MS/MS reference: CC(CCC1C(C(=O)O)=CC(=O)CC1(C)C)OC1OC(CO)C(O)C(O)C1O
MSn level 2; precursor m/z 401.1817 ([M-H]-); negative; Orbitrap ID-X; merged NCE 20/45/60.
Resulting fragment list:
55.0186:7% / 57.0342:6% / 59.0135:51% / 71.0135:22% / 73.0291:7% / 83.0499:6% / 85.0291:11% / 89.0241:10% / 101.0241:22% / 113.0242:9% / 177.1282:9% / 401.1792:100%.
